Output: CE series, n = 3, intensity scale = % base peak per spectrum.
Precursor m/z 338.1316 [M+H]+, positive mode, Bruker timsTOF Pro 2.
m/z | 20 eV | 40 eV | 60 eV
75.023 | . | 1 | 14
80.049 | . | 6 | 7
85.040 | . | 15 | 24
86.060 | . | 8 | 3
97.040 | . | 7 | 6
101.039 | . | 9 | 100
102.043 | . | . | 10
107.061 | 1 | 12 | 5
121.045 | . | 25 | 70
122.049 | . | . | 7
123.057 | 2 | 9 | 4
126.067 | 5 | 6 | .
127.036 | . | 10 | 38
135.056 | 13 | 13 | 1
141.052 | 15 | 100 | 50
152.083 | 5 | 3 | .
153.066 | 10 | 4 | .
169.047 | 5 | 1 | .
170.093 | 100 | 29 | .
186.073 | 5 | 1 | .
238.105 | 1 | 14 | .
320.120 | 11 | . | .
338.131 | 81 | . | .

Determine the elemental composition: C16H17F2N3O3. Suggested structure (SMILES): O=C(CCc1cc(F)ccc1F)NC1COCC1Oc1cn[nH]c1. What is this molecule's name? 3-(2,5-difluorophenyl)-N-[(3S,4S)-4-(1H-pyrazol-4-yloxy)oxolan-3-yl]propanamide.
